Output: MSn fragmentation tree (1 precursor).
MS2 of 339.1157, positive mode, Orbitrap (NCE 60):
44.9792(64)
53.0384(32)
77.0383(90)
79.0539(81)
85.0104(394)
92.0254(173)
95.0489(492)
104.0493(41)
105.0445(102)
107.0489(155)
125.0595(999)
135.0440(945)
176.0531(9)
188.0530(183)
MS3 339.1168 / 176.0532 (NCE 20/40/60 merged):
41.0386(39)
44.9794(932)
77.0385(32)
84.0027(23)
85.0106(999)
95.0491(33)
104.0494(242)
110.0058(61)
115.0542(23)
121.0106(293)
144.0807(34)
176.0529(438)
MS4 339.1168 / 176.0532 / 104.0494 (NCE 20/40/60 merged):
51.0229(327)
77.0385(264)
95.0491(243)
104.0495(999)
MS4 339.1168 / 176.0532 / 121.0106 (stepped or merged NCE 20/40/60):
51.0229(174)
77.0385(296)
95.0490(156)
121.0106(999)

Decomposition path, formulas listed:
C19H19N2O2S+, minus C9H9NO2 gives C10H10NS+, minus C3H4S gives C7H6N+
C19H19N2O2S+, minus C9H9NO2 gives C10H10NS+, minus C3H5N gives C7H5S+
adduct: [M+H]+
formula: C19H18N2O2S
smiles: COc1cccc(C(=O)NCCc2csc(-c3ccccc3)n2)c1
